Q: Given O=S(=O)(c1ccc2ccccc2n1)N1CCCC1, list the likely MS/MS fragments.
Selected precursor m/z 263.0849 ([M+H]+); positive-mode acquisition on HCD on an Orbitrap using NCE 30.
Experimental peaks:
#MZ	RelativeIntensity
146.060	999
118.032	983
263.085	306
55.054	142
199.123	130
128.049	111
70.065	94
130.065	53
